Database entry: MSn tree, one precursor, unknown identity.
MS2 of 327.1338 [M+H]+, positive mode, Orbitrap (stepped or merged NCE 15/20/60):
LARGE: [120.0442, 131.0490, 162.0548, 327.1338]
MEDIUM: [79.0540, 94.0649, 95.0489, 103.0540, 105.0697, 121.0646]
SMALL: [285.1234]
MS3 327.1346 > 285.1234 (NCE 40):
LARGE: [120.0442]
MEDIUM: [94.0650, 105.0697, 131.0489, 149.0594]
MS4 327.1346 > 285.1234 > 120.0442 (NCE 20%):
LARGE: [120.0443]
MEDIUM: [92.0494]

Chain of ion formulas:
C18H19N2O4+ -(C2H2O)-> C16H17N2O3+ -(C9H11NO2)-> C7H6NO+
- Provide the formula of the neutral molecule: C18H18N2O4
- In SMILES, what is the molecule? CC(=O)Nc1ccc(C(=O)NCCc2ccc(C(=O)O)cc2)cc1
